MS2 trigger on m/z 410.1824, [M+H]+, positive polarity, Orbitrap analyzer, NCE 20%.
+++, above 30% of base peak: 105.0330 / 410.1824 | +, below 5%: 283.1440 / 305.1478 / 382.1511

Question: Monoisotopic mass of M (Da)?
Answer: 409.1750
Question: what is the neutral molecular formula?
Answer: C21H23N5O4
Question: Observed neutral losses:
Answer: C2H4 (ethylene) to 382.1511
Question: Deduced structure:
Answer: c1(Nc2cc(OCC)c(NC(=O)c3ccccc3)cc2OCC)nc(=O)[nH]nc1C
